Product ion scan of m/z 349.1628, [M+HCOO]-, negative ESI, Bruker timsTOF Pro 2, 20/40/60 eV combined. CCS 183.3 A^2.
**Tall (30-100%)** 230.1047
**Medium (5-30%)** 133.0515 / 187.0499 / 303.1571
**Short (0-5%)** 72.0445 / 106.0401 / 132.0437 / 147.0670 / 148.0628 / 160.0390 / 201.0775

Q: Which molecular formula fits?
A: C14H20N6O2
Q: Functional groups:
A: amide; alcohol; aniline nitrogen; piperidine
Q: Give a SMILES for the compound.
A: C(=O)(CC1(O)CCCN(c2ccc3nc(C)nn3n2)C1)NC
